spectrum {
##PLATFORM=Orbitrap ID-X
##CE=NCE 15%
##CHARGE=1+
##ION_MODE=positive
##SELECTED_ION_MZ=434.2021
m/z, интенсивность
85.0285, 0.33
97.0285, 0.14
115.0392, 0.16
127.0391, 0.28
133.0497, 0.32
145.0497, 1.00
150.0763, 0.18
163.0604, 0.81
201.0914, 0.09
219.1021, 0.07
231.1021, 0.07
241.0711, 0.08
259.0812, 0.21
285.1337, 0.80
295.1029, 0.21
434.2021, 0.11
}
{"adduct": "[M+NH4]+", "candidate_formulas": "C19H28O10 (+0.1 ppm), C12H28N6O8S (-1.6 ppm), C18H32ClF2O4P (-2.9 ppm); 71 CHNOPSFCl formulas within 5 ppm", "formula": "C19H28O10", "fragments": "285.1337 C14H21O6+; 163.0604 C6H11O5+; 145.0497 C6H9O4+; 133.0497 C5H9O4+; 85.0285 C4H5O2+", "class": "Organooxygen compounds / Carbohydrates and carbohydrate conjugates", "np_class": "Shikimates and Phenylpropanoids > Phenylethanoids (C6-C2) > Phenylethanoids", "groups": "alcohol; glycoside; benzene ring", "smiles": "OC1COC(OCC2OC(OCCc3ccccc3)C(O)C(O)C2O)C(O)C1O", "name": "2-Phenylethyl beta-primeveroside", "reported_from": "Rhodiola sacra, Rhodiola chrysanthemifolia, Helichrysum arenarium, Camellia sinensis, among others"}
